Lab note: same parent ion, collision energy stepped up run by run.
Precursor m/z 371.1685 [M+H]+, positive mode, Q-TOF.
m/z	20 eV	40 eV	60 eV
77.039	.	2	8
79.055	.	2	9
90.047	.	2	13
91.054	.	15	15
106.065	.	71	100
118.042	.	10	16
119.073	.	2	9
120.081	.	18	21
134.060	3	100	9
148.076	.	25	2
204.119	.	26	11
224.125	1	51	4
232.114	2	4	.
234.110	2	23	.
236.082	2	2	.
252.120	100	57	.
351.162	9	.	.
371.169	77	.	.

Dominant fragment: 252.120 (C14H16F2NO+) at low energy, 106.065 (C7H8N+) at high energy.
Fragment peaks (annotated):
252.120 C14H16F2NO+; 234.110 C14H14F2N+; 224.125 C13H16F2N+; 148.076 C9H10NO+; 134.060 C8H8NO+; 120.081 C8H10N+; 106.065 C7H8N+; 91.054 C7H7+
Predicted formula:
C20H20F2N4O
Structural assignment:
O=C(NCC1CCC(F)(F)C1)c1ccc(Cn2nnc3ccccc32)cc1
Any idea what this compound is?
4-[(1H-1,2,3-benzotriazol-1-yl)methyl]-N-[(3,3-difluorocyclopentyl)methyl]benzamide
